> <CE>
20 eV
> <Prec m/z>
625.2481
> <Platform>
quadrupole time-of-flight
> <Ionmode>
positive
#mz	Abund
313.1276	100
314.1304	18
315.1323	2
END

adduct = [2M+H]+
neutral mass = 312.1198
formula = C14H15F3N4O
fragments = 313.1276 C14H16F3N4O+
